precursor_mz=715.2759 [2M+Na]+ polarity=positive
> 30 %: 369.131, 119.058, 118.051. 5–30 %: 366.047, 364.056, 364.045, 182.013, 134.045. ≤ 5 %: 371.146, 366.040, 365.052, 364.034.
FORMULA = C20H18N4O2
RDBE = 14
SMILES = N#CCc1ccc(NC(=O)CCCc2nc(-c3ccccc3)no2)cc1
INSTRUMENT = Bruker timsTOF Pro 2
COLLISION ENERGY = 60 eV
CCS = 244.7
